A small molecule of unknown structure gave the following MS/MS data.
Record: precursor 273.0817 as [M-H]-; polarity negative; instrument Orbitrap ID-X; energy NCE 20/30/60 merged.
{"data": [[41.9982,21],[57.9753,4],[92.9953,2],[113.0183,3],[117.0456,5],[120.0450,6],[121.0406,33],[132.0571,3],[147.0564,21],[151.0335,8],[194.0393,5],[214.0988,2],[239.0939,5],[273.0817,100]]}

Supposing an [M-H]- ion, M works out to 273.0817 + 1.0073 = 274.0890 Da.
At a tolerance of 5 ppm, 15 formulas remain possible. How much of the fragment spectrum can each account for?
C13H14N4OS +0.5 ppm, 85%
C12H16ClFN2O2 +2.0 ppm, 79%
C10H15FN4O2S -3.6 ppm, 84%
C10H12F2N4O3 +4.5 ppm, 72%
The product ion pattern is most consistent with C13H14N4OS (mass error +0.5 ppm, RDBE 9).
Which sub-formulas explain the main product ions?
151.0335 C7H7N2S-, loss of C6H6N2O
147.0564 C8H7N2O-, loss of C5H6N2S
121.0406 C6H5N2O-, loss of C7H8N2S
120.0450 C7H6NO-, loss of C6H7N3S
41.9982 CNO-, loss of C12H13N3S; cyanate
Fragment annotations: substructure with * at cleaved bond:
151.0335 *C1CCc2nc(N)sc2C1
121.0406 *NC(=O)c1ccncc1
Assigned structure Nc1nc2c(s1)CC(NC(=O)c1ccncc1)CC2; molecular formula C13H14N4OS.
